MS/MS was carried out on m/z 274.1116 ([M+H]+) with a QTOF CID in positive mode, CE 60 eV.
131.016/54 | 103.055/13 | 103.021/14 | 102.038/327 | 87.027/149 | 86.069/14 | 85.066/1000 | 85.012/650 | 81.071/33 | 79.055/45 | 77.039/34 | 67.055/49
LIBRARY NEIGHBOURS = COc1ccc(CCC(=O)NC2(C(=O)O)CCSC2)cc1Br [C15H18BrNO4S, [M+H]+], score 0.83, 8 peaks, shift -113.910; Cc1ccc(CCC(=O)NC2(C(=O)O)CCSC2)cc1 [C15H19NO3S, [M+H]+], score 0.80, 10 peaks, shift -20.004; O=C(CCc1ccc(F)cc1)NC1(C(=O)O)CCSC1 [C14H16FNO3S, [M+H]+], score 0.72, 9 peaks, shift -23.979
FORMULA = C12H19NO4S
PRECURSOR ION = C12H20NO4S+
FRAGMENTS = 131.016 C5H7O2S+, 102.038 C4H8NS+, 87.027 C4H7S+, 85.066 C5H9O+, 85.012 C4H5S+, 79.055 C6H7+, 77.039 C6H5+, 67.055 C5H7+
RDBE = 4
GROUPS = carboxylic acid, amide, thioether
SMILES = O=C(CC1CCCCO1)NC1(C(=O)O)CCSC1
